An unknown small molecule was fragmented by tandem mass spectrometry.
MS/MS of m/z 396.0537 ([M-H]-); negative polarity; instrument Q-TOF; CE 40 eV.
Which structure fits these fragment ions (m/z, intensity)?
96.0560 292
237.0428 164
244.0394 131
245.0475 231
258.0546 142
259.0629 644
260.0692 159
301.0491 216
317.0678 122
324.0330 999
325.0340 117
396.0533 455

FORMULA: C15H16ClN5O4S
RDBE: 10
GROUPS: ester; aniline nitrogen; sulfonamide; pyridine; pyrazole; aryl chloride
SMILES: CCOC(=O)c1c(Cl)c2ncc(S(=O)(=O)Nc3ccnn3C)cc2n1C
